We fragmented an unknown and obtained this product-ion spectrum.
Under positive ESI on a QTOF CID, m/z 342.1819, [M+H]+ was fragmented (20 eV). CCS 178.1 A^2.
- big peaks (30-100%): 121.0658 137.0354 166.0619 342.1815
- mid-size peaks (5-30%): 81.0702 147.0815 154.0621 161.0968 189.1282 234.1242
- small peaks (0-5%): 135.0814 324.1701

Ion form [M+H]+; neutral M computed as 342.1819 - 1.0073 = 341.1746.
The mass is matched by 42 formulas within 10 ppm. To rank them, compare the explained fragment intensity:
C12H23N9OS 0.0 ppm, 100%
C16H24FN3O4 -1.4 ppm, 100%
C19H23N3O3 +2.0 ppm, 100%
Parsimony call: C19H23N3O3 (+2.0 ppm, RDBE 10) beats C12H23N9OS, which covers the fragments equally but needs more heteroatom kinds.
Given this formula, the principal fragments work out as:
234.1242 C12H16N3O2+, loss of C7H8O
189.1282 C13H17O+, loss of C6H7N3O2
166.0619 C7H8N3O2+, loss of C12H16O
161.0968 C11H13O+, loss of C8H11N3O2
154.0621 C6H8N3O2+, loss of C13H16O
147.0815 C10H11O+, loss of C9H13N3O2
137.0354 C6H5N2O2+, loss of C13H19NO
121.0658 C8H9O+, loss of C11H15N3O2
81.0702 C6H9+, loss of C13H15N3O3
The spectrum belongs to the C19H23N3O3 compound COc1ccc(C2CCCCCN2C(=O)c2ccc(=O)n(C)n2)cc1.
